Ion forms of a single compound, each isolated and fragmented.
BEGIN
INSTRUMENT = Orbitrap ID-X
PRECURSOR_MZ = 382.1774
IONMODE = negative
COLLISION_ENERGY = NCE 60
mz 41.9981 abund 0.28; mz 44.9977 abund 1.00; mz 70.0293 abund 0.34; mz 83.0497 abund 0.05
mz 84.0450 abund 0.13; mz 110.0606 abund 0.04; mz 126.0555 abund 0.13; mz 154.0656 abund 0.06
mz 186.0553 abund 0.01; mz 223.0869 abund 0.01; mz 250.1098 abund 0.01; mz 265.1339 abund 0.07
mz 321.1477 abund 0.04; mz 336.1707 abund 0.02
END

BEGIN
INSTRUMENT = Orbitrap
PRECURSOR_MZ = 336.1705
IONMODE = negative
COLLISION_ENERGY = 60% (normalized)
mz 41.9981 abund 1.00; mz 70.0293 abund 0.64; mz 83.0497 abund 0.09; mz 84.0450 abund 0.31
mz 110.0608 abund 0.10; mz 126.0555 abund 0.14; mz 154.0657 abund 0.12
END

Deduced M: 337.1792 from 382.1774 as [M+HCOO]-; 337.1778 from 336.1705 as [M-H]-.
Formula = C20H23N3O2
Fragments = from the [M-H]- precursor, 154.0657 C11H8N-; 126.0555 C6H8NO2-; 84.0450 C4H6NO-; 70.0293 C3H4NO-; 41.9981 CNO-
Smiles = CC(NC(=O)C1(C)CCC(=O)NC1)c1ccc(-c2cccnc2)cc1
